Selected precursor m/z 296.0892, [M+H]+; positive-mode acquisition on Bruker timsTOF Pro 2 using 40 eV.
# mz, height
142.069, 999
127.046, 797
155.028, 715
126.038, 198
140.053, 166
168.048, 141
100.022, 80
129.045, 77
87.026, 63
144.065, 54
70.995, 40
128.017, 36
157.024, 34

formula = C13H17N3OS2
smiles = Cc1nc(NC(=O)c2sc(C(C)C)nc2C)sc1C
